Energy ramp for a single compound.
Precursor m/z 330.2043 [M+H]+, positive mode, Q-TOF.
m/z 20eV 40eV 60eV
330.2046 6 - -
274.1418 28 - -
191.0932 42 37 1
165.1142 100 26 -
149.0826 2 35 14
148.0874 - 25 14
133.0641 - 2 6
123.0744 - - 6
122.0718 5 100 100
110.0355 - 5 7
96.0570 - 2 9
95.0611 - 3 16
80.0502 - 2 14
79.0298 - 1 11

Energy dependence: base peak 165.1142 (C8H13N4+) at low CE -> 122.0718 (C6H8N3+) at high CE.
- Formula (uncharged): C16H23N7O
- Compound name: N-(1-tert-butyl-1H-pyrazol-4-yl)-4-(pyrimidin-2-yl)piperazine-1-carboxamide
- Annotated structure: CC(C)(C)n1cc(NC(=O)N2CCN(c3ncccn3)CC2)cn1
